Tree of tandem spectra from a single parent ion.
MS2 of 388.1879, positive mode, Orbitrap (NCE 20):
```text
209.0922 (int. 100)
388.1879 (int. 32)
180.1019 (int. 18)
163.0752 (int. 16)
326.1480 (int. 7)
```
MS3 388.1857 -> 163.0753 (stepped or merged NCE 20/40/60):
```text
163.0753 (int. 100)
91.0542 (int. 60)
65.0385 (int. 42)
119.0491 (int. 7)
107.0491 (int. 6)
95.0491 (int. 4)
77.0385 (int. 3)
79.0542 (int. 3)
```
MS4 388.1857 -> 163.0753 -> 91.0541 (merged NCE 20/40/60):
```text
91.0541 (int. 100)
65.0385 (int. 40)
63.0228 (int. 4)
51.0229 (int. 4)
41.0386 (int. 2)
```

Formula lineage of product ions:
C20H26N3O5+ -(C10H15N3O3)-> C10H11O2+ -(C3H4O2)-> C7H7+
Q: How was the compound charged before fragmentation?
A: [M+H]+
Q: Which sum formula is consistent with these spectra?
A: C20H25N3O5
Q: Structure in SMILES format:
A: O=C(CCN1C(=O)NC2(CCCC2)C1=O)NCCc1ccc2c(c1)OCCO2
